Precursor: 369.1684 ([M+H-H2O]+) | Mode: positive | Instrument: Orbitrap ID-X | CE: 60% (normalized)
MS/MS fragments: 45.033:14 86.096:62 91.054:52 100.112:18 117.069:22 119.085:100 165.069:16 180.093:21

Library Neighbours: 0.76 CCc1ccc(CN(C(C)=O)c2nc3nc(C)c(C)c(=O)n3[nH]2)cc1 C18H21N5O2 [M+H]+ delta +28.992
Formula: C22H26O6
Name: Tofogliflozin
Smiles: CCc1ccc(Cc2ccc3c(c2)C2(OC3)OC(CO)C(O)C(O)C2O)cc1
